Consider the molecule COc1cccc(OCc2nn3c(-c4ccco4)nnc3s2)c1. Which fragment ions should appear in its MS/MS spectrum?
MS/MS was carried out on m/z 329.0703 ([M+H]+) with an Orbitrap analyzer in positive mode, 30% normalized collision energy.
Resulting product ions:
109.065 4 "C7H9O+", 136.050 2, 137.060 10 "C8H9O2+", 162.055 12, 163.063 4, 168.023 6, 179.015 35, 206.026 100 "C8H6N4OS+", 329.070 9 "C15H13N4O3S+"
